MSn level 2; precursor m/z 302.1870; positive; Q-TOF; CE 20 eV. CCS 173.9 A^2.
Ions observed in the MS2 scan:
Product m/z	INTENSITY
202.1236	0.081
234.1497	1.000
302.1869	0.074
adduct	[M+H]+
candidate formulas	C10H23N9S (0.0 ppm), C17H23N3O2 (+2.3 ppm), C14H27ClF3N (+4.4 ppm), C14H27N3O2S (-8.9 ppm), C12H21F2N7 (-9.7 ppm); 15 CHNOPSFCl formulas within 10 ppm
formula	C17H23N3O2
fragments	234.1497 C14H20NO2+, 202.1236 C13H16NO+
groups	methoxy, tertiary amine, benzene ring, pyrrolidine, imidazole
smiles	COC1CC(c2ncc[nH]2)N(CCOc2cccc(C)c2)C1
